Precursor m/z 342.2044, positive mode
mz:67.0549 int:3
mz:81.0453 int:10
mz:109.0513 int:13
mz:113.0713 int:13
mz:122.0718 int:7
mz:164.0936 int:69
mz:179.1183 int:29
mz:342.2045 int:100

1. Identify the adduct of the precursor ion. [M+H]+
2. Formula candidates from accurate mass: C17H23N7O (+2.1 ppm), C17H31N3S2 (+3.5 ppm), C14H27N7OS (-7.8 ppm); 32 CHNOPSFCl formulas within 10 ppm
3. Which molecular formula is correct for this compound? C17H23N7O
4. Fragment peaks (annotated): 179.1183 C10H15N2O+; 164.0936 C7H10N5+; 113.0713 C5H9N2O+
5. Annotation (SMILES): CCc1nnc(CC2CCC(Nc3c(C)c(C)nc4ncnn34)C2)o1
6. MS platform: Bruker timsTOF Pro 2
7. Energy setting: stepped 20/40/60 eV
8. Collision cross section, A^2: 183.1
